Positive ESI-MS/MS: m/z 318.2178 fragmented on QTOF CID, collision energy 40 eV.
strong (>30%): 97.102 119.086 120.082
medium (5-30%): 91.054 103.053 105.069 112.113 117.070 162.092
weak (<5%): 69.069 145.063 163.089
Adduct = [M+H]+
Formula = C18H27N3O2
Smiles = Cc1cccc(C(CC(=O)NC2CCCCCC2)NC(N)=O)c1
Name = 3-(carbamoylamino)-N-cycloheptyl-3-(3-methylphenyl)propanamide
